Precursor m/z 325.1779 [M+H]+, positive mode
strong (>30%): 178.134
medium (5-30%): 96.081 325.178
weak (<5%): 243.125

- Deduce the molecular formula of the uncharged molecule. C17H20N6O
- Note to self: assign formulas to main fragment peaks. 178.134 C10H16N3+; 96.081 C6H10N+
- Which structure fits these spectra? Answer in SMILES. Cc1cnn(CC2CCCN2Cc2nc(-c3ccccn3)no2)c1
- MS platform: Bruker timsTOF Pro 2
- Which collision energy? 20 eV
- Collision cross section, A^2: 172.8
